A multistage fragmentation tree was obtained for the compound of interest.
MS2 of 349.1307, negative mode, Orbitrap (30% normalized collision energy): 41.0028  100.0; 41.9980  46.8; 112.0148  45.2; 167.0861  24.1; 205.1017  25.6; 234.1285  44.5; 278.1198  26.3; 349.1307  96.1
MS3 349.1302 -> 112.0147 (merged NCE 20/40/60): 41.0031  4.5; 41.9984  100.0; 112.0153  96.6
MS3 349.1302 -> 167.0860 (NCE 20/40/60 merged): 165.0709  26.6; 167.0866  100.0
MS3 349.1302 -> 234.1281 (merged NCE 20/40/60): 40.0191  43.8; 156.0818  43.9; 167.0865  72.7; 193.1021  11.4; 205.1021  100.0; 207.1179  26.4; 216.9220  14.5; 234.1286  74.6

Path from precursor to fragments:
C19H17N4O3- -(C16H15NO)-> C3H2N3O2-
C19H17N4O3- -(C6H6N4O3)-> C13H11-
What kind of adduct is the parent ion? [M-H]-. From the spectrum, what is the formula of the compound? C19H18N4O3. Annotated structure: O=C(NCCC(c1ccccc1)c1ccccc1)c1n[nH]c(=O)[nH]c1=O.
